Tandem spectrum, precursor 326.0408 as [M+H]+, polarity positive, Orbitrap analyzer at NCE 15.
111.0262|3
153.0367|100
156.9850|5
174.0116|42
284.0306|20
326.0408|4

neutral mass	325.0340
formula	C15H13ClFNO2S
precursor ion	C15H14ClFNO2S+
fragments	284.0306 C13H12ClFNOS+, 174.0116 C7H6ClFNO+, 153.0367 C8H9OS+
smiles	CC(=O)c1ccc(CCNC(=O)c2c(F)cccc2Cl)s1
name	N-(2-(5-acetylthiophen-2-yl)ethyl)-2-chloro-6-fluorobenzamide
